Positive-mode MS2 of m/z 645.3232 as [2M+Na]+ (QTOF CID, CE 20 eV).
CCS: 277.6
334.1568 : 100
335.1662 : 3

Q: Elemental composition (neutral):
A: C15H25N3O2S
Q: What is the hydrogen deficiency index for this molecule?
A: 5
